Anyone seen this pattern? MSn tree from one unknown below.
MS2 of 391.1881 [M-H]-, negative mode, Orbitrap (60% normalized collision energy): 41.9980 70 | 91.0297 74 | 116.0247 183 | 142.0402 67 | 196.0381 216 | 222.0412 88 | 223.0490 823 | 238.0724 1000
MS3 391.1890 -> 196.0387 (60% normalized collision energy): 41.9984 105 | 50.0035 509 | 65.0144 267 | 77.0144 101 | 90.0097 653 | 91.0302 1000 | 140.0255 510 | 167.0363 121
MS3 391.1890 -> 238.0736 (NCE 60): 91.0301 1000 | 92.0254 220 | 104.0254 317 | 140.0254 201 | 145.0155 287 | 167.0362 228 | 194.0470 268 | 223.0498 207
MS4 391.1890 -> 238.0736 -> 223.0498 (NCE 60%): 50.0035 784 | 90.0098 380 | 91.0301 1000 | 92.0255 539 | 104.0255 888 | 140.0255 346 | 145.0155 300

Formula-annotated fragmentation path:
C21H23N6O2- -(C9H15NO)-> C12H8N5O- -(CH3)-> C11H5N5O-
Chemical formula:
C21H24N6O2
Report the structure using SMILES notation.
COC1C2CC3CN(C(=O)Nc4c(-c5cnn(C)c5)nc5ccccn45)C1C3C2
